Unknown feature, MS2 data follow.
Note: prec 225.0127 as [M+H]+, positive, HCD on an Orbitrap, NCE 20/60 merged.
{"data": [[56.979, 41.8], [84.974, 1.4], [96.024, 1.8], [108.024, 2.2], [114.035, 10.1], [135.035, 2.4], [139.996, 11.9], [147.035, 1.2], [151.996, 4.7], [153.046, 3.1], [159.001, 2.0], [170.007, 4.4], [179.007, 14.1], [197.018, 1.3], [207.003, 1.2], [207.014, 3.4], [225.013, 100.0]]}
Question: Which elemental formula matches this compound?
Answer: C9H5FN2O2S
Question: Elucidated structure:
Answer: O=C(O)c1csc(-c2ncccc2F)n1
